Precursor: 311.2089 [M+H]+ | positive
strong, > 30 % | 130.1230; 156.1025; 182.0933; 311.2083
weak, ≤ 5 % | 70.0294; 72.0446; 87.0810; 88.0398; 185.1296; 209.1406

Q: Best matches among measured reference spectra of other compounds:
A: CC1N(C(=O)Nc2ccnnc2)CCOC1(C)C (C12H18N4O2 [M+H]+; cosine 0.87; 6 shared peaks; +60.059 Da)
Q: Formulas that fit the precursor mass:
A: C14H31ClN2O3 (-2.2 ppm), C15H26N4O3 (+3.7 ppm), C9H27N8O2P (+7.0 ppm), C12H30N4O3S (-7.2 ppm); 14 CHNOPSFCl formulas within 10 ppm
Q: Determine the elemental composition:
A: C15H26N4O3
Q: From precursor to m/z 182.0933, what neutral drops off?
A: C7H15NO
Q: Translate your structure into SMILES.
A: CCCC1CN(C(=O)NCc2noc(C(C)(C)C)n2)CCO1
Q: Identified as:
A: N-[(5-tert-butyl-1,2,4-oxadiazol-3-yl)methyl]-2-propylmorpholine-4-carboxamide
Q: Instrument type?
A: Bruker timsTOF Pro 2
Q: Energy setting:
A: 20 eV
